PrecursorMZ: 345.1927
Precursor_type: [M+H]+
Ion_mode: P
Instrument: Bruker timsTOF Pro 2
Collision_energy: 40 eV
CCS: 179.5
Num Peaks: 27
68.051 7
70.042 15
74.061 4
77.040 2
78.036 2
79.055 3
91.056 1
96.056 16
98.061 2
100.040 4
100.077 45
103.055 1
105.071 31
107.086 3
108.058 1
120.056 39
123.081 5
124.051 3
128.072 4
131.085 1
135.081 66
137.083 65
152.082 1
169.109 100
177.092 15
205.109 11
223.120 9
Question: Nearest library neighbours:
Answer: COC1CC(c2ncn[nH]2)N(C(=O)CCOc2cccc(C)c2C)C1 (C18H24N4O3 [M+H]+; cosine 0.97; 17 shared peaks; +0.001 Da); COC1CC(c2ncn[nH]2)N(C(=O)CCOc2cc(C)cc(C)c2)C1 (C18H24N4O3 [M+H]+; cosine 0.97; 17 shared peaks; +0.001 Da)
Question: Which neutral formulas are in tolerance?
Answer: C11H24N10OS (-0.3 ppm), C15H25FN4O4 (-1.6 ppm), C18H24N4O3 (+1.7 ppm), C10H28N6O5S (+3.6 ppm), C14H20N10O (+9.5 ppm); 43 CHNOPSFCl formulas within 10 ppm
Question: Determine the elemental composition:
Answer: C18H24N4O3
Question: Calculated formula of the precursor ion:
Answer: C18H25N4O3+
Question: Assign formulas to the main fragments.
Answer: 177.092 C11H13O2+, 169.109 C7H13N4O+, 137.083 C6H9N4+, 135.081 C9H11O+, 120.056 C6H6N3+, 105.071 C8H9+, 100.077 C5H10NO+, 96.056 C4H6N3+
Question: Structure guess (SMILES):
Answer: C(=O)(CCOc1ccc(C)cc1C)N1CC(OC)CC1c1ncn[nH]1
